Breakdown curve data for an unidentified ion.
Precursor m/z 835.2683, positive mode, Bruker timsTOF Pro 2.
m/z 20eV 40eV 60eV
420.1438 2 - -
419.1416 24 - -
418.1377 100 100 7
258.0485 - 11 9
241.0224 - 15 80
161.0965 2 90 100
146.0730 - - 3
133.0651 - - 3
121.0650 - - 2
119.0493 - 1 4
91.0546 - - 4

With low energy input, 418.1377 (C21H19F3N3O3+) is the prominent product ion; with high energy input, 161.0965 (C11H13O+) is.
Adduct	[2M+H]+
Formula	C21H18F3N3O3
Smiles	c1cccc(OC)c1C1(CNC(=O)c2cccc(-c3noc(C(F)(F)F)n3)c2)CC1
